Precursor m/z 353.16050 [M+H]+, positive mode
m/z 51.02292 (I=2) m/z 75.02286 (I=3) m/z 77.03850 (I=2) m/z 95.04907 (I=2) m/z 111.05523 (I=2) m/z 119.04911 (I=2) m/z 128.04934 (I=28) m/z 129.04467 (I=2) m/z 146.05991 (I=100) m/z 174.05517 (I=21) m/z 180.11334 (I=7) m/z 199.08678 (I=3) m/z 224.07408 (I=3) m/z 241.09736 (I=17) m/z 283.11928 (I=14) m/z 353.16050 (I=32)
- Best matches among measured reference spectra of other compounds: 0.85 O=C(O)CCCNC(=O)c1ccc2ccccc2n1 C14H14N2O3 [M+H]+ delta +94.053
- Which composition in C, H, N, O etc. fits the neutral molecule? C19H20N4O3
- In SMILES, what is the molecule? CC(C)c1nc(C2CN(C(=O)c3ccc4ccccc4n3)CCO2)no1
- Instrument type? Orbitrap ID-X, MSn scans merged into one pseudo-MS2
- CE: NCE 20/30/40/60 merged
